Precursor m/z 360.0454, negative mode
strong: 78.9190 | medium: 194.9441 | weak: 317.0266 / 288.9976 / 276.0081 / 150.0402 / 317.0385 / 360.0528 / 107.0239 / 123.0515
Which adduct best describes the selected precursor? [M-H]-. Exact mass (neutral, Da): 361.0538. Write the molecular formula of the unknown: C15H16BrN5O. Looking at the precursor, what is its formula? C15H15BrN5O-. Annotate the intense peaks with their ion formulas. 194.9441 C8H4BrO-; 78.9190 Br-. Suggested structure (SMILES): O=C(NC1(c2nnn[nH]2)CC1)C1(c2cccc(Br)c2)CCC1. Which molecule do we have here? 1-(3-bromophenyl)-N-[1-(1H-1,2,3,4-tetrazol-5-yl)cyclopropyl]cyclobutane-1-carboxamide. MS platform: Bruker timsTOF Pro 2. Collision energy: 40 eV. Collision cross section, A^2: 183.3.
